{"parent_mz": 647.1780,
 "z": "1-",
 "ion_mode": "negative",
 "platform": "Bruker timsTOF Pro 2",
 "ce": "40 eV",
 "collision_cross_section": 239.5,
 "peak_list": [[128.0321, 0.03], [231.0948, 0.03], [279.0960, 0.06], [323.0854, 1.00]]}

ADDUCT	[2M-H]-
NEUTRAL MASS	324.0922
FORMULA	C15H14F2N2O4
FRAGMENTS	323.0854 C15H13F2N2O4-
GROUPS	carboxylic acid; amide; lactam; benzene ring; aryl fluoride
SMILES	O=C(O)C1CC1C(=O)NC1CCN(c2c(F)cccc2F)C1=O
